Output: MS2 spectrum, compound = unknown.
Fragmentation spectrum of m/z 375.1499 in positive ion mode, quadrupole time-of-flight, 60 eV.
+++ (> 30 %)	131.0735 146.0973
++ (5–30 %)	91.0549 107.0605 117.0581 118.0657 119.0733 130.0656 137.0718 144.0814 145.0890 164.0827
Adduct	[M+H]+
Formula	C18H22N4O3S
Smiles	CN1CCCc2ccc(S(=O)(=O)N3CCc4c(ncn(C)c4=O)C3)cc21
Name	3-methyl-7-[(1-methyl-1,2,3,4-tetrahydroquinolin-7-yl)sulfonyl]-3H,4H,5H,6H,7H,8H-pyrido[3,4-d]pyrimidin-4-one
